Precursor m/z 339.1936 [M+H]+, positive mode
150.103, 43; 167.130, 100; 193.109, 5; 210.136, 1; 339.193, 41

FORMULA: C18H22N6O
FRAGMENTS: 193.109 C9H13N4O+; 167.130 C8H15N4+; 150.103 C8H12N3+
SMILES: CCc1nc2n(n1)CCCC2NC(=O)NC(C)c1cccc(C#N)c1
NAME: 1-[1-(3-cyanophenyl)ethyl]-3-{2-ethyl-5H,6H,7H,8H-[1,2,4]triazolo[1,5-a]pyridin-8-yl}urea
INSTRUMENT: Bruker timsTOF Pro 2
COLLISION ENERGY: 20 eV
CCS: 181.6
